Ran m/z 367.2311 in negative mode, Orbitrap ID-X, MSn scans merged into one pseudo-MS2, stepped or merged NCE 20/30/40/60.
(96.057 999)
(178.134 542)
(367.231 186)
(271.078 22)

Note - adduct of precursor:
[M-H]-
Anyone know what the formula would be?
C19H30F2N4O
For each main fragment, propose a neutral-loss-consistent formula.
178.134 C10H16N3-; 96.057 C4H6N3-
Which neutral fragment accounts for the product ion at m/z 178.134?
C9H13F2NO
Proposed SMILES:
Cc1cn(C2CCCCC2)nc1NC(=O)NC(C)C1CCC(F)(F)CC1
